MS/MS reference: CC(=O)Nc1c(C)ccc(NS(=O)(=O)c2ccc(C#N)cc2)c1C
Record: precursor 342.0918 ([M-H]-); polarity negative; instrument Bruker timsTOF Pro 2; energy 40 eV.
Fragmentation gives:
**intense (>30%)** 102.0349 118.0298 165.9968 236.1191
**moderate (5-30%)** 177.1033 260.1187 278.1291 342.0905
**faint (<5%)** 133.0773 159.0930 181.0769 219.0916 234.1027 245.0954 262.0990
Collision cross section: 180.4
